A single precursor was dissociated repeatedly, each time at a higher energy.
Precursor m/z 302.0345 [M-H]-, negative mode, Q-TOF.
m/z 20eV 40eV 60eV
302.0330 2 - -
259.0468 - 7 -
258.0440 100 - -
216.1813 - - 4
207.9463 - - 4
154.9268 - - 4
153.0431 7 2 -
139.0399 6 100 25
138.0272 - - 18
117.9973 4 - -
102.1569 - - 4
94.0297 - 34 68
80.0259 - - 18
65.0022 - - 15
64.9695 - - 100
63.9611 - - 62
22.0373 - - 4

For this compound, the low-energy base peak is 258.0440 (C10H12NO5S-) and the high-energy base peak is 64.9695 (HO2S-).
formula	C11H13NO7S
smiles	O=C(O)C1CN(S(=O)(=O)c2cc(C(=O)OC)c(C)o2)C1
